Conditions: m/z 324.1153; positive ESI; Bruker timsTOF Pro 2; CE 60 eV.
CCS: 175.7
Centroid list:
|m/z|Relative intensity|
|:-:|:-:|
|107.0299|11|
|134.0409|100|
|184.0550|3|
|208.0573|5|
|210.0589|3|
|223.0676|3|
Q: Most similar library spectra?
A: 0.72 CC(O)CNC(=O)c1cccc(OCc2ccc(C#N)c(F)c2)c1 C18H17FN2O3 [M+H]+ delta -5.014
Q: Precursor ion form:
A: [M+H-NH3]+
Q: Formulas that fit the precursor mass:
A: C19H21N2O2P (+1.5 ppm), C16H22FN2O3P (-1.9 ppm), C18H17FN4O2 (+3.0 ppm), C18H20N4OS (-3.6 ppm), C16H27Cl2FO2 (-7.8 ppm); 59 CHNOPSFCl formulas within 10 ppm
Q: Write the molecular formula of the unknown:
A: C18H17FN4O2
Q: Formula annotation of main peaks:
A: 208.0573 C14H7FN+; 134.0409 C8H5FN+; 107.0299 C7H4F+
Q: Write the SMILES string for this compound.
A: c1ccc(NCc2ccc(F)c(C#N)c2)cc1C(=O)N(C)CC(N)=O
